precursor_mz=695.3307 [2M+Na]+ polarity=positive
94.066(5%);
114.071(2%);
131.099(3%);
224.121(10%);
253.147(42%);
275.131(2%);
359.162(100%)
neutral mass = 336.1710
formula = C15H21FN6O2
smiles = CCc1cc(C(=O)NCC2CC(F)CN2Cc2noc(C)n2)[nH]n1
instrument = Bruker timsTOF Pro 2
collision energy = 20/40/60 eV combined
ccs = 241.3
